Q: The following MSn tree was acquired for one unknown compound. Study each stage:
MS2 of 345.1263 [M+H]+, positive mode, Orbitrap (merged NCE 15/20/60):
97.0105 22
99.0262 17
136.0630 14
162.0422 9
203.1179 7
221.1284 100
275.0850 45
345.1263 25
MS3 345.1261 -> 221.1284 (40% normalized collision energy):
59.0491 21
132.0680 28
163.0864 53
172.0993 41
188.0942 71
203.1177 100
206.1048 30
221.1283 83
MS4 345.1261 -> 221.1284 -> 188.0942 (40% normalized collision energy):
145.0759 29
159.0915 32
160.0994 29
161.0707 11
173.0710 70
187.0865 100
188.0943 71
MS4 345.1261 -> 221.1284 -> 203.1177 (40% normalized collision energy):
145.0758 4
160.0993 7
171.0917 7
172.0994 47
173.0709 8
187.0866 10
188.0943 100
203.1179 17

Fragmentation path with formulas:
C18H21N2O3S+ -(C6H4OS)-> C12H17N2O2+ -(CH5O)-> C11H12N2O+
C18H21N2O3S+ -(C6H4OS)-> C12H17N2O2+ -(H2O)-> C12H15N2O+
Suggest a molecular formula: C18H20N2O3S. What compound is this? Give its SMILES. c1(CC(=O)Nc2ccc3c(c2)N(C)C(=O)C(C)(C)CO3)cccs1.
